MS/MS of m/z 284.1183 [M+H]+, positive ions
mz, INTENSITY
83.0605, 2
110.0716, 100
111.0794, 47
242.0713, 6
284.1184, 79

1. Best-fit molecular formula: C11H17N5O2S
2. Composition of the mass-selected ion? C11H18N5O2S+
3. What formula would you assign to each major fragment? 242.0713 C8H12N5O2S+; 110.0716 C5H8N3+
4. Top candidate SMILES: CC(C)n1cc(S(=O)(=O)N(C)c2ccn(C)n2)cn1
5. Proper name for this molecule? N-methyl-N-(1-methyl-1H-pyrazol-3-yl)-1-(propan-2-yl)-1H-pyrazole-4-sulfonamide
6. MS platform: Bruker timsTOF Pro 2
7. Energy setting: 20 eV
8. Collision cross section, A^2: 164.2
